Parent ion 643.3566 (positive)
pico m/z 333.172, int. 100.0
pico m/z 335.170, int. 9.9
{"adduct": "[2M+Na]+", "formula": "C15H26N4OS", "fragments": "333.172 C15H26N4NaOS+", "instrument": "Bruker timsTOF Pro 2", "collision_energy": "stepped 20/40/60 eV", "ccs": "258.2"}
